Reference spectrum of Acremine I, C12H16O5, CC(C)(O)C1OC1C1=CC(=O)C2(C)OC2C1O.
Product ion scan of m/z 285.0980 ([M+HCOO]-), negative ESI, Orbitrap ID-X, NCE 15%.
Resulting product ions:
mass/charge        Int.
=======================
    44.9978        1.00
   163.0398        0.09
   181.0502        0.10
   285.0967        0.15
